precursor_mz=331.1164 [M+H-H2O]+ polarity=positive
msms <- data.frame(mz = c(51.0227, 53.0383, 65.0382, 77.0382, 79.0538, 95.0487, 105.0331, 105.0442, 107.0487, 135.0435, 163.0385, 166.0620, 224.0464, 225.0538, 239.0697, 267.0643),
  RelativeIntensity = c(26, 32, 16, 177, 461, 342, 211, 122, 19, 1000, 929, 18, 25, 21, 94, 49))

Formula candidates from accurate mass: C10H23F2N4O3PS (+0.1 ppm), C11H25FN2O5S2 (+2.3 ppm), C12H13FN10O2 (-2.9 ppm), C18H20O7 (-3.5 ppm); 47 CHNOPSFCl formulas within 5 ppm
Identify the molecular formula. C18H20O7
Moieties: alcohol, methoxy, benzene ring
Can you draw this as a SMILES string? COc1cc(C(O)c2cc3c(cc2CO)OCO3)cc(OC)c1OC
Which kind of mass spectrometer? Orbitrap ID-X
Which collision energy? NCE 60%
